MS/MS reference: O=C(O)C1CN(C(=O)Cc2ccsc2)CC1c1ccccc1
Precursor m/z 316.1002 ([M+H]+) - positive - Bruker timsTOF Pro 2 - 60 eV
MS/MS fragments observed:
97.011   100, 128.062   26, 129.071   25, 127.055   22, 117.071   19, 115.056   13, 145.066   12, 91.054   12
CCS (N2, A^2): 173.6
